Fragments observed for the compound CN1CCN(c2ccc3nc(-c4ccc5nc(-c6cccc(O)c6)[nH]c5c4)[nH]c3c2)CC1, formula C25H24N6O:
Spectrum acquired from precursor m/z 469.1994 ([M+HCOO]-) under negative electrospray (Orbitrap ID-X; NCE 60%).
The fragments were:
peak_mz	324.1004	338.1152	339.1107	352.1185	364.1182	366.1338	423.1918
Intensity	5	4	37	44	65	7	100
assignment	-	-	-	-	-	-	C25H23N6O-
